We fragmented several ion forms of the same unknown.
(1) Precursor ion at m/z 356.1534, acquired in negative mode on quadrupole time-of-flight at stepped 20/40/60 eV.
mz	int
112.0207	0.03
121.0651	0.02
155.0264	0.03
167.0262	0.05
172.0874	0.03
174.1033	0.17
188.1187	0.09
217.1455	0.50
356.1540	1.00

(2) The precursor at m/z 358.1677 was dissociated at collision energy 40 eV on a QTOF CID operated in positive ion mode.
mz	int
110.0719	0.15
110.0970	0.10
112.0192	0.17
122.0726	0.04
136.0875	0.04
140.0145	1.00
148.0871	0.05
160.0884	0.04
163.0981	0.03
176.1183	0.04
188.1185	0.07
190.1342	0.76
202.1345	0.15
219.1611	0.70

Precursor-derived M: 357.1607 from 356.1534 as [M-H]-; 357.1604 from 358.1677 as [M+H]+.
Question: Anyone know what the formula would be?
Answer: C18H20FN5O2
Question: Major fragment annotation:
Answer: from the [M+H]+ precursor, 190.1342 C11H16N3+; 188.1185 C11H14N3+; 140.0145 C6H3FNO2+; 112.0192 C5H3FNO+; 110.0970 C7H12N+
Question: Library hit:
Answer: 3-[(3R,4R)-3-cyclopropyl-4-(3-cyclopropyl-1H-1,2,4-triazol-5-yl)pyrrolidine-1-carbonyl]-5-fluoropyridin-2-ol
Question: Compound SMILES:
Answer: C1CC1c1n[nH]c(C2CN(C(=O)c3cc(F)cnc3O)CC2C2CC2)n1
